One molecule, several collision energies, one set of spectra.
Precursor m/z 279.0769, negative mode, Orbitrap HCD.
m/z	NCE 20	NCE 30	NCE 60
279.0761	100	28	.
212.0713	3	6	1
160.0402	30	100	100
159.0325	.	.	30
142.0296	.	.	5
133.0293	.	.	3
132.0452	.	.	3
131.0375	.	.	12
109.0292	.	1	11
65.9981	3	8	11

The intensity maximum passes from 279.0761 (C16H11N2O3-) at low energy to 160.0402 (C9H6NO2-) at high energy.
Q: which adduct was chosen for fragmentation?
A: [M-H]-
Q: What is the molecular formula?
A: C16H12N2O3
Q: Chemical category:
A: Cinnamic acids and derivatives / Hydroxycinnamic acids and derivatives
Q: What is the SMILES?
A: N#CC(=Cc1ccc(O)c(O)c1)C(=O)Nc1ccccc1
